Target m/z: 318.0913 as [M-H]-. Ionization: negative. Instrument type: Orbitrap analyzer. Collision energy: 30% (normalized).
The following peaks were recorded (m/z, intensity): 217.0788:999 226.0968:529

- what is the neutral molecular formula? C15H17N3O3S
- Please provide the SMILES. N#Cc1cc2c(nc1SCC(=O)NCC(=O)O)CCCCC2
